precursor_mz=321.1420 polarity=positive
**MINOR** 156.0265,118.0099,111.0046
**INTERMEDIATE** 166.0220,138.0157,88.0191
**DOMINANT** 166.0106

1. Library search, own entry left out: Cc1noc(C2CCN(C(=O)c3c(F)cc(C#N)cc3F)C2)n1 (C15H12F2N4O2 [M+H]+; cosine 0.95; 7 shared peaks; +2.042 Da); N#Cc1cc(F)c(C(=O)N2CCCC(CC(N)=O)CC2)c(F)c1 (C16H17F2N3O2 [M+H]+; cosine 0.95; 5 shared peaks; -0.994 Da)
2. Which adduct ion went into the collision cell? [M+H]+
3. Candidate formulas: C12H21F5N2S (+0.5 ppm), C17H18F2N2O2 (+3.4 ppm), C9H23ClF2N6S (-4.5 ppm); 46 CHNOPSFCl formulas within 10 ppm
4. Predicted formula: C17H18F2N2O2
5. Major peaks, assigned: 166.0220 C9H4F2O+, 166.0106 C8H2F2NO+, 138.0157 C7H2F2N+, 111.0046 C6HF2+
6. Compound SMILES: N#Cc1cc(F)c(C(=O)N2CCC(OC3CCC3)CC2)c(F)c1
7. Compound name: 4-(4-cyclobutoxypiperidine-1-carbonyl)-3,5-difluorobenzonitrile
8. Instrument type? Bruker timsTOF Pro 2
9. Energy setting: 60 eV
